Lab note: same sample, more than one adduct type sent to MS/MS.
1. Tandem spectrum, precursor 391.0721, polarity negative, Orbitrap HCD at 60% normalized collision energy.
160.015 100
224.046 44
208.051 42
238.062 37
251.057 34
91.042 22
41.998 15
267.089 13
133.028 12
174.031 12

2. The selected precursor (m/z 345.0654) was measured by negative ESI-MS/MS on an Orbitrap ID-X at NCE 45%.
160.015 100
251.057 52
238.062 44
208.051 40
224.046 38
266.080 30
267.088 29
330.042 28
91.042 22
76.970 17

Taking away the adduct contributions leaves 346.0739 from 391.0721 as [M+HCOO]-, 346.0727 from 345.0654 as [M-H]-.
Formula: C15H14N4O4S
Fragments: from the [M-H]- precursor, 266.080 C14H10N4O2-; 251.057 C13H7N4O2-; 238.062 C13H8N3O2-; 208.051 C12H6N3O-; 160.015 C7H2N3O2-
Smiles: n1cc(NC(=O)c2cccc(NS(C)(=O)=O)c2)cc2c(C)noc12
